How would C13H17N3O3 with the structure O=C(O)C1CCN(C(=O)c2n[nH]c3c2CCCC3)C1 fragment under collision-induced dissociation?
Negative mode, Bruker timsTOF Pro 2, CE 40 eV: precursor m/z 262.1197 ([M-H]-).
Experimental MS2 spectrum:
moz = { 93.046,117.046,119.061,121.077,146.072,164.083,176.083,218.130 };
relInt = { 24,26,443,1000,24,779,38,129 };
